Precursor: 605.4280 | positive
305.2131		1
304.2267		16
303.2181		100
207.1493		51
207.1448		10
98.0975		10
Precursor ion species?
[2M+H]+
Which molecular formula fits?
C17H26N4O
Which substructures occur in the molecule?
urea; pyrazole
Which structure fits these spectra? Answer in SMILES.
Cc1n[nH]c(C)c1C1CCCCCN1C(=O)NC1CC=CC1
What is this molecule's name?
N-(cyclopent-3-en-1-yl)-2-(3,5-dimethyl-1H-pyrazol-4-yl)azepane-1-carboxamide
Which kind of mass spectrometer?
Bruker timsTOF Pro 2
Energy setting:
20 eV
Collision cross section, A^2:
254.0
